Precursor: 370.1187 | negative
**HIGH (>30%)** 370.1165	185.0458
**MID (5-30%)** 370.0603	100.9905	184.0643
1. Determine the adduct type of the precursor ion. [M-H]-
2. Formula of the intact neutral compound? C17H18ClN7O
3. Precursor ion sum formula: C17H17ClN7O-
4. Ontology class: Carboxylic acids and derivatives / Carboxylic acid derivatives
5. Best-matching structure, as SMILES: Clc1cn(C2CCNCC2)nc1C(=O)Nc1cn[nH]c1-c1ccccn1
6. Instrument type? Orbitrap ID-X
7. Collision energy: NCE 20%
